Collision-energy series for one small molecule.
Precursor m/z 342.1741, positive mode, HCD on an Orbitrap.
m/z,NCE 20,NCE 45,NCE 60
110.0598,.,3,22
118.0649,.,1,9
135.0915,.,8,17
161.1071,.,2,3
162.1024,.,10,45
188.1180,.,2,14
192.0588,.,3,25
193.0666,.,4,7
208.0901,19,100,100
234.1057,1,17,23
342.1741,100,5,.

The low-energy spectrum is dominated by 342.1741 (C18H24N5S+), the high-energy spectrum by 208.0901 (C10H14N3S+).
{"adduct": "[M+H]+", "fragments": "234.1057 C12H16N3S+; 208.0901 C10H14N3S+; 192.0588 C9H10N3S+; 188.1180 C11H14N3+; 162.1024 C9H12N3+; 135.0915 C8H11N2+", "formula": "C18H23N5S", "smiles": "c1ccc(CN2CCN(c3cc(C4CC4)nc(SC)n3)CC2)nc1"}
